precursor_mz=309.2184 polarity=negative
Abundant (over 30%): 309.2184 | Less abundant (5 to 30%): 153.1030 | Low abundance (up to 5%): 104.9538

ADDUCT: [M-H]-
CANDIDATE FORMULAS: C17H30N2O3 (+0.1 ppm), C15H32F2N2S (+0.8 ppm), C10H30N8OS (-2.1 ppm), C11H31N6O2P (+3.4 ppm), C14H31FN2O4 (-3.6 ppm); 6 CHNOPSFCl formulas within 5 ppm
FORMULA: C17H30N2O3
SMILES: C1C(NNC(=O)CCC(O)CCCCC)=CC(=O)CC1(C)C
NAME: N'-(5,5-dimethyl-3-oxocyclohex-1-en-1-yl)-4-hydroxynonanehydrazide
INSTRUMENT: Orbitrap ID-X
COLLISION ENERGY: NCE 20
